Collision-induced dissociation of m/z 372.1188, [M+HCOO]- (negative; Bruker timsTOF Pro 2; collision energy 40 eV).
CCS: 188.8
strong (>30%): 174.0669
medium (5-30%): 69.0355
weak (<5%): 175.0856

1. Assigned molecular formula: C15H16F3N3O2
2. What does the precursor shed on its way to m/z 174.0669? C7H9F3O3
3. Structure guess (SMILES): Cc1ccc(-c2noc(N3CCC(O)(C(F)(F)F)CC3)n2)cc1
4. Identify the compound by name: 1-[3-(4-methylphenyl)-1,2,4-oxadiazol-5-yl]-4-(trifluoromethyl)piperidin-4-ol
